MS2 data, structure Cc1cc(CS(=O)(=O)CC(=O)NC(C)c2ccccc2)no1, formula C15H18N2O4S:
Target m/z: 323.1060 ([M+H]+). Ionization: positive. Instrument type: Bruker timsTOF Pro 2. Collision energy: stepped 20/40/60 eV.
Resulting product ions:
Intense, over 30%: m/z 220.0071 149.0062 105.0709 [C8H9+] 202.0178 [C7H8NO4S+]
Moderate, 5 to 30%: m/z 305.0962 [C15H17N2O3S+] 219.0441 79.0551 [C6H7+] 121.0115
